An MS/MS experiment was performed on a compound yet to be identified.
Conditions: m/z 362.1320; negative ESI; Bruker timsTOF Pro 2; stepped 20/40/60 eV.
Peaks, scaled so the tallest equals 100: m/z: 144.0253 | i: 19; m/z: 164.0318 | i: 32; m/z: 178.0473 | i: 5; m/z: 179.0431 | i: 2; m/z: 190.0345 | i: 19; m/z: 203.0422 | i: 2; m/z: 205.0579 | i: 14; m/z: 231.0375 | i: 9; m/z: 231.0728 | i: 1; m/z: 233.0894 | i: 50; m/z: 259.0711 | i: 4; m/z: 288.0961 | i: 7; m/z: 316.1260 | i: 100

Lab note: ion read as [M+HCOO]-, so M = 362.1320 - 44.9982 = 317.1338 Da.
42 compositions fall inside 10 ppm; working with C17H17F2N3O (-0.5 ppm; RDBE 10).
Diagnostic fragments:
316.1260 C17H16F2N3O-, loss of formic acid from the adduct (CH2O2)
288.0961 C15H12F2N3O-, loss of C3H6O2
259.0711 C14H9F2N2O-, loss of C4H9NO2
233.0894 C13H11F2N2-, loss of C5H7NO3
231.0375 C12H5F2N2O-, loss of C6H13NO2
205.0579 C11H7F2N2-, loss of C7H11NO3
178.0473 C10H6F2N-, loss of C8H12N2O3
164.0318 C9H4F2N-, loss of C9H14N2O3
144.0253 C9H3FN-, loss of C9H15FN2O3
Product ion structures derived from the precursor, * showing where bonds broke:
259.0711 *C(=O)C1CCCN1c1ccnc2c(F)cc(F)cc12
233.0894 *C1CCCN1c1ccnc2c(F)cc(F)cc12
205.0579 *CCN(*)c1ccnc2c(F)cc(F)cc12
164.0318 *c1ccnc2c(F)cc(F)cc12
Verdict: O=C(NC1CC1)C1CCCN1c1ccnc2c(F)cc(F)cc12 (formula C17H17F2N3O).
